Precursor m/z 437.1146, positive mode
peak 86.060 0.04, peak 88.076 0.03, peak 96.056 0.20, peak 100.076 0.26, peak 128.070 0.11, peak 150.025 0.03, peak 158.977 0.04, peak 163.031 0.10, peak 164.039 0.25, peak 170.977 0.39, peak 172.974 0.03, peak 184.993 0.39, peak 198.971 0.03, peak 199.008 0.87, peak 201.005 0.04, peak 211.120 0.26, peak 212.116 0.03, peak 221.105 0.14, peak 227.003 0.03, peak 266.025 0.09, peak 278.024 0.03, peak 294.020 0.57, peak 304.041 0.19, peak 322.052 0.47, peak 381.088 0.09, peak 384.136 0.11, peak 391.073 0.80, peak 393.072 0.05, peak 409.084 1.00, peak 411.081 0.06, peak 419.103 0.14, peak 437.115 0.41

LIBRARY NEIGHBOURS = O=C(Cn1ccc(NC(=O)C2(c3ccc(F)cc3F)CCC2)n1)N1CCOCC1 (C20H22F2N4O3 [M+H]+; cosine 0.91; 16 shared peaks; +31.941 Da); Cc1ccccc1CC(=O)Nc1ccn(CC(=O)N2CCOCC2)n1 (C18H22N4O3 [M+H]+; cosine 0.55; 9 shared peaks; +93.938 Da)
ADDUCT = [M+H]+
CANDIDATE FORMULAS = C20H22Cl2N4O3 (+1.0 ppm), C24H18F2N2O2S (+3.7 ppm), C12H22F6N2O6S (-6.8 ppm); 286 CHNOPSFCl formulas within 10 ppm
FORMULA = C20H22Cl2N4O3
FRAGMENTS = 409.084 C18H19Cl2N4O3+; 391.073 C18H17Cl2N4O2+; 322.052 C15H14Cl2N3O+; 294.020 C13H10Cl2N3O+; 199.008 C10H9Cl2+
RDBE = 11
SMILES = O=C(Cn1ccc(NC(=O)C2(c3ccc(Cl)c(Cl)c3)CCC2)n1)N1CCOCC1
NAME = 1-(3,4-dichlorophenyl)-N-{1-[2-(morpholin-4-yl)-2-oxoethyl]-1H-pyrazol-3-yl}cyclobutane-1-carboxamide
INSTRUMENT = Bruker timsTOF Pro 2
COLLISION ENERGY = 40 eV
CCS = 212.2
